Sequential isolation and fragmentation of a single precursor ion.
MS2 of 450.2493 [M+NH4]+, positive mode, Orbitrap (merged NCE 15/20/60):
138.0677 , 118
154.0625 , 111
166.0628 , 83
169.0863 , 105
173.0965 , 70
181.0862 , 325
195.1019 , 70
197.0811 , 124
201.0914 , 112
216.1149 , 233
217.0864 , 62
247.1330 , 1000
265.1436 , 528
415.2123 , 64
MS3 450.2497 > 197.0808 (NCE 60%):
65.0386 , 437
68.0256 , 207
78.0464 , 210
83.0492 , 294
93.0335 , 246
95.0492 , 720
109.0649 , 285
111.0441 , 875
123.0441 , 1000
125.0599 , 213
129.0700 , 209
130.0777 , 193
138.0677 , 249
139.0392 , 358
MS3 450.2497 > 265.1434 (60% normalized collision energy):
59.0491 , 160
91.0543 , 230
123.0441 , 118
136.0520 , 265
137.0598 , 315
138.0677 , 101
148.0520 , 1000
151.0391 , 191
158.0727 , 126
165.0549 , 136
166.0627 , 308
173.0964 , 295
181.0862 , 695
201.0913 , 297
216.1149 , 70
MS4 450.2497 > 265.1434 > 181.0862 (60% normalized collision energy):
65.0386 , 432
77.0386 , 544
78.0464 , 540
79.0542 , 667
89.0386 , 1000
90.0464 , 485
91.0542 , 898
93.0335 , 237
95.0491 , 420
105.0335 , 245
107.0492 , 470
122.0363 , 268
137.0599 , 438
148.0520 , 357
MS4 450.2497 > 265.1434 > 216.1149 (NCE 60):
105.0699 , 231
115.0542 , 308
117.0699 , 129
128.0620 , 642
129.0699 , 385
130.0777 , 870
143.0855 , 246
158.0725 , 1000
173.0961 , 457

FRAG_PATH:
C24H36NO7+ -(C14H23NO3)-> C10H13O4+
C24H36NO7+ -(C9H15NO3)-> C15H21O4+ -(C5H8O)-> C10H13O3+
C24H36NO7+ -(C9H15NO3)-> C15H21O4+ -(CH5O2)-> C14H16O2+
Anyone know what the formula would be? C24H32O7. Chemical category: Lignans, neolignans and related compounds > Furanoid lignans > Tetrahydrofuran lignans. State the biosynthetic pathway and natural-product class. Shikimates and Phenylpropanoids; Lignans. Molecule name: (2R,3R,4R,5R)-3,4-dimethyl-2,5-bis(3,4,5-trimethoxyphenyl)oxolane. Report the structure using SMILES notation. COc1cc(C2OC(c3cc(OC)c(OC)c(OC)c3)C(C)C2C)cc(OC)c1OC. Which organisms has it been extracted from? Virola surinamensis, Piper solmsianum and 2 more.
